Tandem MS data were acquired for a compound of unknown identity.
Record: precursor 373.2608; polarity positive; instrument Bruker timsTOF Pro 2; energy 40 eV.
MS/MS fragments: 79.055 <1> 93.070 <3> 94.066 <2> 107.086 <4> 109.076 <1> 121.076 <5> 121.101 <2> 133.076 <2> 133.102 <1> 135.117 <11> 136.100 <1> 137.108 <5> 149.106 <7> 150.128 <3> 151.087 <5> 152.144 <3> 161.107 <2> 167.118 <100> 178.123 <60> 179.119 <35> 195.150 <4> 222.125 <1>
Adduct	[M+H]+
Formula	C21H32N4O2
Smiles	CCn1nccc1C1OCCC1CNC(=O)N1CC2C3CCC(C3)C2(C)C1
